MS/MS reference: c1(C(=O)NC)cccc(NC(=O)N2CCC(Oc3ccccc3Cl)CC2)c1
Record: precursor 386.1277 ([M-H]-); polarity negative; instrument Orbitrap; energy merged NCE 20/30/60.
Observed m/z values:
>30%: 126.9952 [C6H4ClO-]
5-30%: 258.1236 [C14H16N3O2-] 386.1259 [C20H21ClN3O3-]
<5%: 149.0716 [C8H9N2O-] 175.0508 [C9H7N2O2-]
